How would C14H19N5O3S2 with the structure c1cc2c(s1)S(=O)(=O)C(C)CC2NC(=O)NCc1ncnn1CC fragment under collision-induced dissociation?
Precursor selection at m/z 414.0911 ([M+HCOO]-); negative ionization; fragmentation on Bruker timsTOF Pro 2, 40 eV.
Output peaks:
(82.996 999) [C4H3S-]
(96.057 166) [C4H6N3-]
(123.067 129) [C5H7N4-]
(146.958 257) [C4H3O2S2-]
(151.063 266) [C6H7N4O-]
(152.054 965) [C8H10NS-]
(178.034 95) [C9H8NOS-]
(262.077 107) [C11H12N5OS-]
Collision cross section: 189.9
